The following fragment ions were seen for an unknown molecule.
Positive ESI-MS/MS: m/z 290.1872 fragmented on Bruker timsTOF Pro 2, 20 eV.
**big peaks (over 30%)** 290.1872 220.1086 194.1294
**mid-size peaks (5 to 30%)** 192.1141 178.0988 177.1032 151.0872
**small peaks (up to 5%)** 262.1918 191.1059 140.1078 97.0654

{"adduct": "[M+H]+", "precursor_ion": "C16H24N3O2+", "formula": "C16H23N3O2", "smiles": "COc1ccc(N2CCN(C(=O)C(C)C3CC3)CC2)nc1"}
